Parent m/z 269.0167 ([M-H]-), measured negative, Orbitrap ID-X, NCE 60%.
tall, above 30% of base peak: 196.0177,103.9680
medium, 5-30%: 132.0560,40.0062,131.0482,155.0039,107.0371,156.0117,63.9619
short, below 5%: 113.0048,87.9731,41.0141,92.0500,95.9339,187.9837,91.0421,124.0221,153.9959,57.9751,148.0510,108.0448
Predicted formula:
C9H10N4O2S2
Formula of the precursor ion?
C9H9N4O2S2-
Identify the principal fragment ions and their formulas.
156.0117 C6H6NO2S-; 113.0048 C3H3N3S-; 63.9619 O2S-
What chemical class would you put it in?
Benzenoids > Benzene and substituted derivatives > Benzenesulfonamides
Report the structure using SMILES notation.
Cc1nnc(NS(=O)(=O)c2ccc(N)cc2)s1
Assigned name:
sulfamethizole
